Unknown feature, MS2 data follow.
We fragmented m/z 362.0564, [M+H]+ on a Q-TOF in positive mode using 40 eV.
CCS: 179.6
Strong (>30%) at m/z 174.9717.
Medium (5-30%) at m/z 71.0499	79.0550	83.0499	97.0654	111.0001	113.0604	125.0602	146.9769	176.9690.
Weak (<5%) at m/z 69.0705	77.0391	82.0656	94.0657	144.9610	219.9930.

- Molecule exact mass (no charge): 361.0484
- What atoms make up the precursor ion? C15H18Cl2NO5+
- Exercise: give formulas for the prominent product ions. 174.9717 C7H5Cl2O+, 146.9769 C6H5Cl2+, 125.0602 C7H9O2+
- Peaks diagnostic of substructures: 77.0391 = phenyl
- Which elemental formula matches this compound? C15H17Cl2NO5
- Double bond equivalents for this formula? 7
- What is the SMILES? Clc1ccc(OCC(=O)NC2(CC(=O)O)CCOCC2)c(Cl)c1
